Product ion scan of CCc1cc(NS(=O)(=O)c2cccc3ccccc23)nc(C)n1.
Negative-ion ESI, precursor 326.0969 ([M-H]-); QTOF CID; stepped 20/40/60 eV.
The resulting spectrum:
strong (>30%): 326.097 [C17H16N3O2S-] 262.136
medium (5-30%): 207.093 183.093 142.066 136.088 [C7H10N3-] 120.057 [C6H6N3-] 95.062 [C5H7N2-]
CCS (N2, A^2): 176.8
